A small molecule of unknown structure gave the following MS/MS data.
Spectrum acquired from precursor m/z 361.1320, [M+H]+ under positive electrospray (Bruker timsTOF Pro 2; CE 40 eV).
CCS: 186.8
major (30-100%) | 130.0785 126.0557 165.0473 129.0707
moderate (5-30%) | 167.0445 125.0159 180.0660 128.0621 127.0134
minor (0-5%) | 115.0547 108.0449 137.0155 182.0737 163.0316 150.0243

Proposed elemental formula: C19H21ClN2O3. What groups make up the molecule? amide; phenol; benzene ring; pyridine; aryl chloride. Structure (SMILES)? Cc1cc(O)cc(=O)n1CCC(=O)NC(c1ccc(Cl)cc1)C1CC1.
